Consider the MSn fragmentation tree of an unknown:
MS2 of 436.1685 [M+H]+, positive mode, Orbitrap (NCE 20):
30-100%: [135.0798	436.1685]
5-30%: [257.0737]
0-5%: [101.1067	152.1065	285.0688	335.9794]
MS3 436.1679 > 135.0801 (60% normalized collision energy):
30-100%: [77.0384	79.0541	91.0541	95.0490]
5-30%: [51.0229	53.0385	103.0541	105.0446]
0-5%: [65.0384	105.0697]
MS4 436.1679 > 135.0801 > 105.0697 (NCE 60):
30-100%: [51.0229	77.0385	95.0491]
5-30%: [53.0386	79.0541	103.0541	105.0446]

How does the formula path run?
C24H26N3O3S+ -(C15H15N3O2S)-> C9H11O+ -(CH2O)-> C8H9+
Q: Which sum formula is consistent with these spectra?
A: C24H25N3O3S
Q: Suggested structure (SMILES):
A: COc1ccccc1CCNC(=O)C1CCCc2sc(NC(=O)c3ccccc3)nc21
